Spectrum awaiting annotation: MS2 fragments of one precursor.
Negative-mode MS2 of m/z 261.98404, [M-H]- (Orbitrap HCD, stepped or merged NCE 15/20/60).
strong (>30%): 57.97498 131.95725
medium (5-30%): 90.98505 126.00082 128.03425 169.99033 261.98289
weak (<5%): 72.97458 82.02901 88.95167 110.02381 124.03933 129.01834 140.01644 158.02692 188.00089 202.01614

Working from [M-H]-: M = 261.98404 + 1.0073 = 262.9913 Da.
14 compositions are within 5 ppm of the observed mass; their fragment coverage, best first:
C8H9NO5S2 -3.4 ppm, 100%
C10H6N3O2PS -2.0 ppm, 62%
C11H6ClN3OS -2.6 ppm, 46%
C6H3F2N5O3S -4.4 ppm, 42%
In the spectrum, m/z 131.95725 is attributed to C3H2NOS2- from C8H9NO5S2, which C10H6N3O2PS cannot reproduce.
Since C8H9NO5S2 explains more fragment intensity than any rival, it was chosen (-3.4 ppm, RDBE 5).
Main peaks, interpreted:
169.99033 C6H4NO3S-, loss of C2H4O2S
131.95725 C3H2NOS2-, loss of C5H6O4
128.03425 C5H6NO3-, loss of C3H2O2S2
126.00082 C5H4NOS-, loss of C3H4O4S
57.97498 CNS-, loss of C7H8O5S
Product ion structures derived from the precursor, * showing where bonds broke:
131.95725 *N1C(=O)CSC1=S
Identified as O=C(O)CCC(C(=O)O)N1C(=O)CSC1=S (molecular formula C8H9NO5S2).
